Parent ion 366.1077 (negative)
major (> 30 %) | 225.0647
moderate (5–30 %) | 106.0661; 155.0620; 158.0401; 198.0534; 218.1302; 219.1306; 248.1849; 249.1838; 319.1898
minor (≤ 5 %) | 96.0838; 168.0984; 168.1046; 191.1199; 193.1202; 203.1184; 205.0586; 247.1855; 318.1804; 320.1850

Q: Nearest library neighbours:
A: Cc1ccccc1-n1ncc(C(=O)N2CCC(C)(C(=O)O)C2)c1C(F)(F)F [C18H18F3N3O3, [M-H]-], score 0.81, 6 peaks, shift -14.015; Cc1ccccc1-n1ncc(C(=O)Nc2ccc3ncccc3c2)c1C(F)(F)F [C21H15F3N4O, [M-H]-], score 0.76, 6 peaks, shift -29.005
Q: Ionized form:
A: [M-H]-
Q: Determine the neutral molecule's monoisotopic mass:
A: 367.1144
Q: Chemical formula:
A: C17H16F3N3O3
Q: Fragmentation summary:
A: 225.0647 C11H8F3N2-
Q: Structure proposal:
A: Cc1ccccc1-n1ncc(C(=O)N2CCC(C(=O)O)C2)c1C(F)(F)F
Q: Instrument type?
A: Bruker timsTOF Pro 2
Q: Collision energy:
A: 40 eV
Q: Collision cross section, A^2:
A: 192.8
